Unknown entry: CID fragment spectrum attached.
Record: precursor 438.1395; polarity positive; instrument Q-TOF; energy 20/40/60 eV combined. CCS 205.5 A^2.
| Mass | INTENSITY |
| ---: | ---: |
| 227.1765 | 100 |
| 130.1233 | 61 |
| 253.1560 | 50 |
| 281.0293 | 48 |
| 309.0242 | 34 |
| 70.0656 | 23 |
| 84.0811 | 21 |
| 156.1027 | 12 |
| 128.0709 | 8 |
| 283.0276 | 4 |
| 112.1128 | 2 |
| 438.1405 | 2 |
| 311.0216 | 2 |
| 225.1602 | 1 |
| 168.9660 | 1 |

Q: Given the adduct [M+H]+, what is the neutral mass? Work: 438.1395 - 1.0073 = 437.1322 Da.
Allowing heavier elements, C20H28BrN3O3 fits at +1.9 ppm (RDBE 8).
Diagnostic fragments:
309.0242 C13H14BrN2O2+, loss of C7H15NO
281.0293 C12H14BrN2O+, loss of C8H15NO2
253.1560 C13H21N2O3+, loss of C7H8BrN
227.1765 C12H23N2O2+, loss of C8H6BrNO
130.1233 C7H16NO+, loss of C13H13BrN2O2
Structural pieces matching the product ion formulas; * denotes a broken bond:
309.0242 *C(=O)C1CCCN1C(=O)NCc1cccc(Br)c1
281.0293 *C1CCCN1C(=O)NCc1cccc(Br)c1
253.1560 *C(=O)N1CCCC1C(=O)N1CCC(OCC)CC1
227.1765 *N1CCCC1C(=O)N1CCC(OCC)CC1
Annotated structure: (2S)-N-[(3-bromophenyl)methyl]-2-(4-ethoxypiperidine-1-carbonyl)pyrrolidine-1-carboxamide (C20H28BrN3O3), CCOC1CCN(C(=O)C2CCCN2C(=O)NCc2cccc(Br)c2)CC1
